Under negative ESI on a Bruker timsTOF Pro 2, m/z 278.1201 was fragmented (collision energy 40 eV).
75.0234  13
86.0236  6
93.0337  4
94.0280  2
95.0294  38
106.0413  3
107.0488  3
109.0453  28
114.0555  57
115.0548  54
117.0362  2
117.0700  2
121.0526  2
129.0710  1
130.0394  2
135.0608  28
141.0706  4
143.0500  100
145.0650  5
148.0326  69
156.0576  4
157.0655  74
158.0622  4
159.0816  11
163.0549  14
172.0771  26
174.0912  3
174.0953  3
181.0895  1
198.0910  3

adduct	[M-H]-
formula	C15H18FNO3
fragments	148.0326 C9H5FO-, 143.0500 C10H7O-, 114.0555 C5H8NO2-
smiles	CC(Cc1ccccc1F)C(=O)N(CC(=O)O)C1CC1
